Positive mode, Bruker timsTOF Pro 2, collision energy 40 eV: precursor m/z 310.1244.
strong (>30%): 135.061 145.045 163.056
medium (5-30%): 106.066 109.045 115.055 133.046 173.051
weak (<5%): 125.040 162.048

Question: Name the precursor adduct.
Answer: [M+H-NH3]+
Question: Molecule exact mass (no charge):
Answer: 326.1431
Question: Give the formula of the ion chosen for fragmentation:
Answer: C19H17FNO2+
Question: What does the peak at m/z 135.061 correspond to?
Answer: C9H8F+
Question: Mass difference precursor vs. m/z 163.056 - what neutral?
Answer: C9H9NO
Question: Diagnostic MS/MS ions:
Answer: 109.045 = fluorobenzyl
Question: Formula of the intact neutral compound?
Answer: C19H19FN2O2
Question: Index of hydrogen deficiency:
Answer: 11
Question: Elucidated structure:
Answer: C(CC(N)=O)N(C(=O)C1CC1c1cccc(F)c1)c1ccccc1
Question: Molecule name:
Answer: 3-{1-[2-(3-fluorophenyl)cyclopropyl]-N-phenylformamido}propanamide
